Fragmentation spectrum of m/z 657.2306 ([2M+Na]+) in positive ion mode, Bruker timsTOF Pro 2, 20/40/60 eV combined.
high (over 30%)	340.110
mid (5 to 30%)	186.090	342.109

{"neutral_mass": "317.1198", "formula": "C16H19N3O2S", "fragments": "186.090 C10H13NNaO+", "name": "1-(hydroxymethyl)-N-[2-(1,3-thiazol-2-yl)ethyl]-1,2,3,4-tetrahydroisoquinoline-2-carboxamide", "smiles": "O=C(NCCc1nccs1)N1CCc2ccccc2C1CO"}
